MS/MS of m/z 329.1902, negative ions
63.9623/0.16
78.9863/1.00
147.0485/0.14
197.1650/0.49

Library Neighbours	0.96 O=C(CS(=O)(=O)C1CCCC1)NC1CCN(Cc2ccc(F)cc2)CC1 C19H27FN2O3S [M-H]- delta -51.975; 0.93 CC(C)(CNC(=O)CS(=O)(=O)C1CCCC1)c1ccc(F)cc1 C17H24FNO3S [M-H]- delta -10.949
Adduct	[M-H]-
Formula	C16H30N2O3S
Groups	amide; sulfone; secondary amine
Smiles	O=C(CS(=O)(=O)C1CCCC1)NCCNC1CCCCCC1
Name	N-[2-(cycloheptylamino)ethyl]-2-(cyclopentanesulfonyl)acetamide
Instrument	Bruker timsTOF Pro 2
Collision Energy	40 eV
Ccs	184.6
